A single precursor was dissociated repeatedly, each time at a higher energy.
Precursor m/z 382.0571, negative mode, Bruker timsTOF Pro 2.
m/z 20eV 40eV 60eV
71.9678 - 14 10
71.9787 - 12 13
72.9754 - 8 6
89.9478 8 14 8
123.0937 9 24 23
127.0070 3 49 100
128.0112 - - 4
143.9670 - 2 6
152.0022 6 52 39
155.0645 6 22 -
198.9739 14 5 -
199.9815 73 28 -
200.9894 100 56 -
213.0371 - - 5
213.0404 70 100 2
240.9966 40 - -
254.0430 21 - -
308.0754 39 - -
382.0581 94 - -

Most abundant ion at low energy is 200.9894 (C7H6ClN2OS-); at high energy it is 127.0070 (C5H4ClN2-).
Q: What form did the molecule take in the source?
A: [M-H]-
Q: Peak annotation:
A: 254.0430 C10H12N3OS2-; 200.9894 C7H6ClN2OS-; 198.9739 C7H4ClN2OS-; 127.0070 C5H4ClN2-; 71.9678 C2OS-
Q: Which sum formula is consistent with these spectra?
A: C15H18ClN5OS2
Q: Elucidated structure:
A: n1cc(Cl)ccc1NC(=O)CSc1nnc(NC2CCCCC2)s1
Q: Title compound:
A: N-(5-chloropyridin-2-yl)-2-{[5-(cyclohexylamino)-1,3,4-thiadiazol-2-yl]sulfanyl}acetamide
